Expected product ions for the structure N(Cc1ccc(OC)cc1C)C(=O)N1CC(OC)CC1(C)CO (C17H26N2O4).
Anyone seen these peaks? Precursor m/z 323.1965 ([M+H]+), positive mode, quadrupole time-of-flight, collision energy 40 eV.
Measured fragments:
s (above 30% of base peak): 135.081 [C9H11O+]	172.098 [C8H14NO3+]
m (5-30%): 96.081 [C6H10N+]	97.065 [C6H9O+]	114.056 [C5H8NO2+]	140.071 [C7H10NO2+]	146.118 [C7H16NO2+]
w (below 5%): 79.055 [C6H7+]	88.040	91.054 [C7H7+]	105.070 [C8H9+]	112.076 [C6H10NO+]
Collision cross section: 182.1
